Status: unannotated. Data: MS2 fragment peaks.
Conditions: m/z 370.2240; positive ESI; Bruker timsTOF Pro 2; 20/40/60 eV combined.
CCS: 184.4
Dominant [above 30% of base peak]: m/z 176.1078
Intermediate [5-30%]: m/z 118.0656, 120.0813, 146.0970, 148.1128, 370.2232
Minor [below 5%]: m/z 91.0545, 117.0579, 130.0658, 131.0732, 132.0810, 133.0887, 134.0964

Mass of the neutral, [M+H]+ basis: 370.2240 - 1.0073 = 369.2167 Da
Formula: C20H27N5O2, +0.7 ppm, RDBE 10 (one of 33 candidates at 10 ppm).
Key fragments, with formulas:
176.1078 C11H14NO+, loss of C9H14N4O
148.1128 C10H14N+, loss of C10H14N4O2
146.0970 C10H12N+, loss of C10H16N4O2
131.0732 C9H9N+, loss of C11H19N4O2
120.0813 C8H10N+, loss of C12H18N4O2
118.0656 C8H8N+, loss of C12H20N4O2
91.0545 C7H7+, loss of C13H21N5O2; benzyl/tropylium
Bond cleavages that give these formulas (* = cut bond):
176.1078 *Cc1ccccc1N1CCOCC1
120.0813 *CNCc1ccccc1*
118.0656 *CNCc1ccccc1*
91.0545 *Cc1ccccc1*
Pretty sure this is NC(=O)c1cnn2c1CC(CNCc1ccccc1N1CCOCC1)CC2 - formula checks out as C20H27N5O2.
